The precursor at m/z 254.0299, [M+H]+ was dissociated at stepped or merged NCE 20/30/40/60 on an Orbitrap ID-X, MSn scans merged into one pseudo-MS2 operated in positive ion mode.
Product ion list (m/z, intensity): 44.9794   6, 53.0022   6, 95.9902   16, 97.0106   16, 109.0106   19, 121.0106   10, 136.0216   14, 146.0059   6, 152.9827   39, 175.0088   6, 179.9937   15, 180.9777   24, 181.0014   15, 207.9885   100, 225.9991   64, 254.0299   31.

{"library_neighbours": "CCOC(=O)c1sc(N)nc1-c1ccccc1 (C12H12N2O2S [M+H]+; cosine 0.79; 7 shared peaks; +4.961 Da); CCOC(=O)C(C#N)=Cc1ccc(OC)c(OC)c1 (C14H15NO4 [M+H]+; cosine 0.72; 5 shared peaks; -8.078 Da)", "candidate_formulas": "C7H7F3N3O2P (-0.7 ppm), C6H12ClN5S2 (+1.4 ppm), C10H7NO7 (+1.5 ppm), C11H11NO2S2 (-2.0 ppm), C7H8FNO8 (-3.0 ppm); 13 CHNOPSFCl formulas within 5 ppm", "formula": "C11H11NO2S2", "fragments": "225.9991 C9H8NO2S2+, 207.9885 C9H6NOS2+, 180.9777 C8H5OS2+", "smiles": "CCOC(=O)c1c(-c2cccs2)csc1N"}
